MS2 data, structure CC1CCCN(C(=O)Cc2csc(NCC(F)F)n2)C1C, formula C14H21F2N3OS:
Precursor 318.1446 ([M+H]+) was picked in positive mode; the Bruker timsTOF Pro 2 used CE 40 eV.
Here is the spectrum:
strong (>30%): 177.0296
medium (5-30%): 84.0813 97.1017 98.0980 114.1281 133.0577 140.1074 205.0244
weak (<5%): 95.0862 112.1125 179.0455
